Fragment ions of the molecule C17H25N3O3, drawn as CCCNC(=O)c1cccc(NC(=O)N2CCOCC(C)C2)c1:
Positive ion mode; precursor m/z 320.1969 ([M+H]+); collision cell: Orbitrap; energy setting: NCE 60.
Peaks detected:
44.049   19 "C2H6N+"; 45.033   7 "C2H5O+"; 55.054   32 "C4H7+"; 56.049   49 "C3H6N+"; 58.065   19 "C3H8N+"; 70.028   8 "C3H4NO+"; 72.080   9 "C4H10N+"; 74.060   100 "C3H8NO+"; 98.096   17 "C6H12N+"; 116.107   72 "C6H14NO+"; 120.044   9 "C7H6NO+"; 146.023   24 "C8H4NO2+"
